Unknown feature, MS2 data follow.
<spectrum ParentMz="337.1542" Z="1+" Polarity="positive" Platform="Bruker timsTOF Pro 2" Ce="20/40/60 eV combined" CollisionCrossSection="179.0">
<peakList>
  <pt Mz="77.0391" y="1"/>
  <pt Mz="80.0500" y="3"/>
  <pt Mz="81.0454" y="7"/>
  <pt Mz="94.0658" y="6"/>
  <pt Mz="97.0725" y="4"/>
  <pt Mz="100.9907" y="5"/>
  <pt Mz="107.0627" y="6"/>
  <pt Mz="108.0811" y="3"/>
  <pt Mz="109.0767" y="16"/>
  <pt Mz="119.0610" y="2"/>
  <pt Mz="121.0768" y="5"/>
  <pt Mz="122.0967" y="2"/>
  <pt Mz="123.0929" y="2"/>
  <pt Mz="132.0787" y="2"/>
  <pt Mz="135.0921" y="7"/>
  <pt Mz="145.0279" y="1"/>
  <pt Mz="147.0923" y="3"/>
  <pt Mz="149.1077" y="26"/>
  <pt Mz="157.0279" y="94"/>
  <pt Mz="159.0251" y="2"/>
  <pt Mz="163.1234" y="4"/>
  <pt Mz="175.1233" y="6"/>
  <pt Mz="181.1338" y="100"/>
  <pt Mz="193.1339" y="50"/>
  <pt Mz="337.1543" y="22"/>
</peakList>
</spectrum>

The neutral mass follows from [M+H]+ as 337.1542 - 1.0073 = 336.1469 Da.
Taking C15H21ClN6O from the 53 candidates at 10 ppm (+1.1 ppm error, RDBE 8).
Candidate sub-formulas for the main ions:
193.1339 C11H17N2O+, loss of C4H5ClN4
181.1338 C10H17N2O+, loss of C5H5ClN4
175.1233 C11H15N2+, loss of C4H7ClN4O
157.0279 C5H6ClN4+, loss of C10H16N2O
149.1077 C9H13N2+, loss of C6H9ClN4O
135.0921 C8H11N2+, loss of C7H11ClN4O
109.0767 C6H9N2+, loss of C9H13ClN4O
94.0658 C6H8N+, loss of C9H14ClN5O
81.0454 C4H5N2+, loss of C11H17ClN4O
Parts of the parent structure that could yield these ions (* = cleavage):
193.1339 *CC1CCCOC1c1cnn(CC)c1
181.1338 *C1CCCOC1c1cnn(CC)c1
157.0279 *CNc1ncnc(N)c1Cl
109.0767 *C(*)c1cnn(CC)c1
Thus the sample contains 5-chloro-N4-{[(2R,3S)-2-(1-ethyl-1H-pyrazol-4-yl)oxan-3-yl]methyl}pyrimidine-4,6-diamine (C15H21ClN6O), drawn as CCn1cc(C2OCCCC2CNc2ncnc(N)c2Cl)cn1.
